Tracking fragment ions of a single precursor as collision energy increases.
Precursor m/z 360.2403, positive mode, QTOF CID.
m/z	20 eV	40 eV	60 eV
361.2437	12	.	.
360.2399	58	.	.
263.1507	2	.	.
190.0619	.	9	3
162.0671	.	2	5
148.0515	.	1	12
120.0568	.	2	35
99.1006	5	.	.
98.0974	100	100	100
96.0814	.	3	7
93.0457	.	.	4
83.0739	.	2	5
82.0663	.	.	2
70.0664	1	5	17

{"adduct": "[M+H]+", "fragments": "148.0515 C7H6N3O+; 120.0568 C6H6N3+; 98.0974 C6H12N+; 70.0664 C4H8N+", "formula": "C19H29N5O2", "smiles": "Cc1oc(-c2cnn(C)c2)nc1C(=O)N(CC(C)C)C1CCN(C)CC1"}
